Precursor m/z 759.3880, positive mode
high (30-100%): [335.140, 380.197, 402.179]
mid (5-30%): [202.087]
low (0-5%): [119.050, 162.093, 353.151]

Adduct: [2M+H]+
Formula: C22H25N3O3
Fragments: 380.197 C22H26N3O3+, 335.140 C20H19N2O3+, 202.087 C12H12NO2+
Smiles: CCNC(=O)c1cccc(CNC(=O)c2ccc3c(c2)C(C)(C)C(=O)N3C)c1
Instrument: Bruker timsTOF Pro 2
Collision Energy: 20/40/60 eV combined
Ccs: 280.1
